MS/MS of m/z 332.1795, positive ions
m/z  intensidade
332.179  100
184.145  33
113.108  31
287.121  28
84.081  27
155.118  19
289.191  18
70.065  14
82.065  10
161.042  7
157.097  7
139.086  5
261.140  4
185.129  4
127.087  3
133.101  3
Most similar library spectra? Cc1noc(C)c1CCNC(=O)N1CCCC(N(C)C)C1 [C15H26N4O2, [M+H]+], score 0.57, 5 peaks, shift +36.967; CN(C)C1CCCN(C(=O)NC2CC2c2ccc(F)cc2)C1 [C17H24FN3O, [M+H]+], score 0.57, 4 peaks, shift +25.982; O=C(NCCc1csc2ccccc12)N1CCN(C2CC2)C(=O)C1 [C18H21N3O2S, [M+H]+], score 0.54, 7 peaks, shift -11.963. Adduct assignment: [M+H]+. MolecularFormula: C18H25N3OS. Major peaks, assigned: 287.121 C16H19N2OS+, 184.145 C9H18N3O+, 161.042 C10H9S+, 155.118 C8H15N2O+, 113.108 C6H13N2+, 84.081 C5H10N+, 82.065 C5H8N+, 70.065 C4H8N+. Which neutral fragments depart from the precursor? C2H7N (dimethylamine or ethylamine) to 287.121. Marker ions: 84.081 = tetrahydropyridinium (piperidine type). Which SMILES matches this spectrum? c12ccccc1c(CCNC1CCN(C(=O)NCC)CC1)cs2. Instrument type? Bruker timsTOF Pro 2. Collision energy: 20 eV. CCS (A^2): 177.4.
